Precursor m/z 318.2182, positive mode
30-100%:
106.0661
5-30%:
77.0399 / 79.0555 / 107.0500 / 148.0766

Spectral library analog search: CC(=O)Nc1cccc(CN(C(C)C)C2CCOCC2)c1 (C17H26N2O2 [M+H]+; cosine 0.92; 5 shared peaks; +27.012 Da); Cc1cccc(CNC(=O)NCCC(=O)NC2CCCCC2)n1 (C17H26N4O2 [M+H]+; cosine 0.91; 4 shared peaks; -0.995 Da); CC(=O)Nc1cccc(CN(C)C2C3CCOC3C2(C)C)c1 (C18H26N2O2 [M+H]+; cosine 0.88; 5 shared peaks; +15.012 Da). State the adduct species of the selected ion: [M+H]+. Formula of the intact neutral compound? C18H27N3O2. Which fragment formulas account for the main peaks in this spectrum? 148.0766 C9H10NO+; 107.0500 C7H7O+; 106.0661 C7H8N+; 79.0555 C6H7+; 77.0399 C6H5+. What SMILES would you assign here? CN(C(=O)NCc1cccc(NC(C)=O)c1)C1CCCCCC1. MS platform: Bruker timsTOF Pro 2. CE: 60 eV. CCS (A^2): 175.7.
